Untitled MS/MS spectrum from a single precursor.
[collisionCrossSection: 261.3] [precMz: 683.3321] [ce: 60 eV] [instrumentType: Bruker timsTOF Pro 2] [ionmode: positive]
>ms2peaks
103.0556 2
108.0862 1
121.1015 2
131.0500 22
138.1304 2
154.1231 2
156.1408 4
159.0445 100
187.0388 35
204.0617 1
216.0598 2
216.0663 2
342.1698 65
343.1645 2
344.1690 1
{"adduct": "[2M+H]+", "neutral_mass": "341.1627", "formula": "C20H23NO4", "groups": "amide; benzene ring; piperidine", "name": "4-methyl-3-[4-(oxolan-3-yl)piperidine-1-carbonyl]-1H-isochromen-1-one", "smiles": "Cc1c(C(=O)N2CCC(C3CCOC3)CC2)oc(=O)c2ccccc12"}
